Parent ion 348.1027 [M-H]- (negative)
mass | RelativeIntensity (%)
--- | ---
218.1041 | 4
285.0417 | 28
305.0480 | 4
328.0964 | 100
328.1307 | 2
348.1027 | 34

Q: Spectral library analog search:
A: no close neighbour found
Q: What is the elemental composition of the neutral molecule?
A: C16H17ClFN5O
Q: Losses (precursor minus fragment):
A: FH (hydrogen fluoride) to 328.0964
Q: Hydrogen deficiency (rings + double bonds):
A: 10
Q: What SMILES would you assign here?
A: CC(C)C(Nc1nc2c(cnn2C)c(=O)[nH]1)c1ccc(Cl)cc1F
Q: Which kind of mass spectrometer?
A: Orbitrap ID-X
Q: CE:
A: NCE 20
